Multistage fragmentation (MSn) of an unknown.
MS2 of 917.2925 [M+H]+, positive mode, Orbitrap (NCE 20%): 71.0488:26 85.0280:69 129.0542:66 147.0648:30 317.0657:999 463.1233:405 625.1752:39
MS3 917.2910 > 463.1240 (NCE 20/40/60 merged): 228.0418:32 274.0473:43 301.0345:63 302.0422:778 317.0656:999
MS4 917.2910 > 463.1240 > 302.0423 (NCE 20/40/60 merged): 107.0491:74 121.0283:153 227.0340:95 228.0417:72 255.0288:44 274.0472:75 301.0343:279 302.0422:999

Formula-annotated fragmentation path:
C40H53O24+ -(C18H30O13)-> C22H23O11+
1. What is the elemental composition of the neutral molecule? C40H52O24
2. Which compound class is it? Flavonoids / Flavonoid glycosides
3. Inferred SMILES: COc1c(OC2OC(C)C(O)C(O)C2O)cc2oc(-c3ccc(O)cc3)c(OC3OC(COC4OC(C)C(O)C(O)C4O)C(O)C(O)C3OC3OC(C)C(O)C(O)C3O)c(=O)c2c1O
